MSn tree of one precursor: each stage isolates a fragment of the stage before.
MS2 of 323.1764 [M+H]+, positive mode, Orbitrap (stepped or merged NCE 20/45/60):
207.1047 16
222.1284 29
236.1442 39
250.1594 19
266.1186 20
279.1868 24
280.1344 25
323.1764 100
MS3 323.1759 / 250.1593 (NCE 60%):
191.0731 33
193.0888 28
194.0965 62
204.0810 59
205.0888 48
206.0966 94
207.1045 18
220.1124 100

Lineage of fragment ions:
C20H23N2O2+, minus C2H3NO2 gives C18H20N+
formula: C20H22N2O2
smiles: CCC12C=C(C(=O)O)n3c4c(c5ccccc53)CCN(CCC1)C42
name: Apovincaminic acid
